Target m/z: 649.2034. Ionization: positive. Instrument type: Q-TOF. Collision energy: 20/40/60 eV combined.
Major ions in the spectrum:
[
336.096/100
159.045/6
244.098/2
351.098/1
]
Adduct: [2M+Na]+
Formula: C16H15N3O4
Fragments: 336.096 C16H15N3NaO4+, 159.045 C10H7O2+
Groups: amide; benzene ring; morpholine; furan
Smiles: Cc1c(C(=O)N2CCOCC2c2ncon2)oc2ccccc12
Name: 4-(3-methyl-1-benzofuran-2-carbonyl)-3-(1,2,4-oxadiazol-3-yl)morpholine
